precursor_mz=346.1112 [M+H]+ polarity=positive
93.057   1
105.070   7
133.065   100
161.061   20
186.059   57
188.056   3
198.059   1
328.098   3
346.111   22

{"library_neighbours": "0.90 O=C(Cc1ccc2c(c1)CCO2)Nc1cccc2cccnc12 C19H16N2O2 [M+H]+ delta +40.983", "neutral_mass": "345.1035", "formula": "C18H19NO4S", "smiles": "c1(NC(=O)C2COc3ccccc3C2)ccc(S(=O)(=O)CC)cc1", "instrument": "Bruker timsTOF Pro 2", "collision_energy": "20 eV", "ccs": "187.0"}
